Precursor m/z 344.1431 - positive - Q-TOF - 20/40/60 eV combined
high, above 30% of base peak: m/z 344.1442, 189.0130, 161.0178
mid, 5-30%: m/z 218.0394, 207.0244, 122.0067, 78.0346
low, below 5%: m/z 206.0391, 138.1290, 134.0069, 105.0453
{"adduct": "[M+H]+", "formula": "C18H21N3O2S", "smiles": "O=C(c1csc(-c2ccccn2)n1)N1CCC(C2CCCO2)CC1"}
